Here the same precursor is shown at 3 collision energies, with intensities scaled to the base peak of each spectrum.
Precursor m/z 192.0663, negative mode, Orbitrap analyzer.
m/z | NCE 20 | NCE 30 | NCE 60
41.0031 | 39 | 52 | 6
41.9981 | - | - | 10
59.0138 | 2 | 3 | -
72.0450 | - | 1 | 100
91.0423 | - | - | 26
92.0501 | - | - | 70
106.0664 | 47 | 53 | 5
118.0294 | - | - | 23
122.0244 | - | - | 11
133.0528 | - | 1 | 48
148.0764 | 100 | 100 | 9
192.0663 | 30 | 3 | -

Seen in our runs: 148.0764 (C9H10NO-) tops the low-energy scan, 72.0450 (C3H6NO-) tops the high-energy scan.
{"adduct": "[M-H]-", "formula": "C10H11NO3", "smiles": "CC(=O)N(C)c1ccc(C(=O)O)cc1"}
